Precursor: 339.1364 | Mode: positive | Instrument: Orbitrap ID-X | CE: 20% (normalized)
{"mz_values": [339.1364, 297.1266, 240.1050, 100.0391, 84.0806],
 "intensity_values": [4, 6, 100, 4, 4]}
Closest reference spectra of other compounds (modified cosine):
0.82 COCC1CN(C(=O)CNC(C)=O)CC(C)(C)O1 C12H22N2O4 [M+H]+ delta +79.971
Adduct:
[M+H]+
What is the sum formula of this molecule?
C16H22N2O4S
Annotated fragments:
297.1266 C14H21N2O3S+, 240.1050 C12H18NO2S+, 84.0806 C5H10N+
Key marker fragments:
84.0806 = tetrahydropyridinium (piperidine type)
Top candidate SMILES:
O=C(C)NCC(=O)N1CCC(S(=O)(=O)Cc2ccccc2)CC1
